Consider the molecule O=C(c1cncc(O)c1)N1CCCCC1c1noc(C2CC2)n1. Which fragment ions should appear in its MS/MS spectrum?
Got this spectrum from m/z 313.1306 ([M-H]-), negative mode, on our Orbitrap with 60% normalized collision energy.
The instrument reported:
41.014:11%[CHN2-]  41.998:7%[CNO-]  68.001:7%[C2N2O-]  93.021:11%  109.040:100%[C5H5N2O-]  175.050:8%[C9H7N2O2-]  201.066:9%[C11H9N2O2-]  203.082:15%[C11H11N2O2-]
